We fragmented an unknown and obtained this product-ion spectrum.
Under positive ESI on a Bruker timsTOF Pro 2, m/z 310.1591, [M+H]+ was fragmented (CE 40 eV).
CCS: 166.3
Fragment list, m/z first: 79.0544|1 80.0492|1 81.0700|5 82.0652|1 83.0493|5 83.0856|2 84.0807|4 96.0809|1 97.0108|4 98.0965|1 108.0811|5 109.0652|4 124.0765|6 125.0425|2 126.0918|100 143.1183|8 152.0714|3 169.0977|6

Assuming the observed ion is [M+H]+, M is 310.1591 - 1.0073 = 309.1518 Da.
25 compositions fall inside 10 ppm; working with C15H23N3O2S (+2.3 ppm; RDBE 6).
Major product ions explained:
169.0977 C8H13N2O2+, loss of C7H11NS
143.1183 C7H15N2O+, loss of C8H9NOS
126.0918 C7H12NO+, loss of C8H12N2OS
124.0765 C7H10NO+, loss of C8H14N2OS
83.0493 C5H7O+, loss of C10H17N3OS
Possible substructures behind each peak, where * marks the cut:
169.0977 *C(=O)N1CCCC(CC(N)=O)C1
143.1183 *N1CCCC(CC(N)=O)C1
Identified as 3-(carbamoylmethyl)-N-[1-(thiophen-3-yl)propan-2-yl]piperidine-1-carboxamide (C15H23N3O2S); SMILES: CC(Cc1ccsc1)NC(=O)N1CCCC(CC(N)=O)C1
